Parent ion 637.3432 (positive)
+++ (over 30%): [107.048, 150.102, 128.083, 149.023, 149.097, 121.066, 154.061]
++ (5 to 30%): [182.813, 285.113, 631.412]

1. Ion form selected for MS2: [2M+H]+
2. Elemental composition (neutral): C16H22N4O3
3. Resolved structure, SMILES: Cc1noc(CCNC(=O)NCc2ccccc2OC(C)C)n1
4. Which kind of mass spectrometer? Bruker timsTOF Pro 2
5. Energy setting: 60 eV
6. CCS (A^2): 249.8
